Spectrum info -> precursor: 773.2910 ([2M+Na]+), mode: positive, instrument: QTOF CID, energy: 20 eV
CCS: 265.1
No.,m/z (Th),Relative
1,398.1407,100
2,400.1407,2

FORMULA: C20H25NO4S
